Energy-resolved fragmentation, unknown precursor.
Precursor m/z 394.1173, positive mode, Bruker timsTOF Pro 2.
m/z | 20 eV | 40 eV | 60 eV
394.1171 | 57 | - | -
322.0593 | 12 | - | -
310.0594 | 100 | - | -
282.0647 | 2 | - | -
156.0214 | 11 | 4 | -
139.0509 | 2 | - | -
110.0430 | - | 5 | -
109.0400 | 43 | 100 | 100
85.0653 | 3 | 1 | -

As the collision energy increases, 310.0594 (C13H13ClN3O4+) gives way to 109.0400 (C5H5N2O+) as the dominant ion.
{"adduct": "[M+H]+", "formula": "C18H20ClN3O5", "smiles": "Cc1cc(C(=O)Nc2ccc(OCC(=O)O)c(Cl)c2)n(C2CCOCC2)n1"}
